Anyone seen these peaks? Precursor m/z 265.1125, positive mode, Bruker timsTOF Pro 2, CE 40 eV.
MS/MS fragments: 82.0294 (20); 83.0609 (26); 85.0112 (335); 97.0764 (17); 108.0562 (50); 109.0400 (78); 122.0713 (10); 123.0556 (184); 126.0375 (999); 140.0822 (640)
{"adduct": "[M+H]+", "formula": "C12H16N4OS", "smiles": "c1(C)nc(C)c(CNc2cc(C)nc(OC)n2)s1"}
